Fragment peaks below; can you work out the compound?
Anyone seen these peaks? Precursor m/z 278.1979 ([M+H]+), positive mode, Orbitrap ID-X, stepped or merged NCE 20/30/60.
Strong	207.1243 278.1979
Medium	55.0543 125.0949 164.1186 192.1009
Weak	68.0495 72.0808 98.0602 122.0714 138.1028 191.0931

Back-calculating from [M+H]+, 278.1979 - 1.0073 yields a neutral mass of 277.1906 Da.
4 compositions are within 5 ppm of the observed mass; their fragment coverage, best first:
C14H23N5O +1.3 ppm, 100%
C14H31NS2 +3.0 ppm, 76%
C11H24FN5O2 -2.8 ppm, 18%
Checked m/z 164.1186 again - fits C9H14N3+ under C14H23N5O, nothing fits under C14H31NS2.
Highest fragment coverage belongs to C14H23N5O, which deviates by +1.3 ppm and has RDBE 6.
Observed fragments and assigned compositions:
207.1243 C10H15N4O+, loss of pyrrolidine (C4H9N)
192.1009 C9H12N4O+, loss of C5H12N
191.0931 C9H11N4O+, loss of C5H13N
164.1186 C9H14N3+, loss of C5H10N2O
125.0949 C6H11N3+, loss of C8H13N2O
72.0808 C4H10N+, loss of C10H14N4O
55.0543 C4H7+, loss of C10H17N5O
The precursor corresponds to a C14H23N5O species with structure CC(C)c1nnc2n1CC(NC(=O)N1CCCC1)CC2.
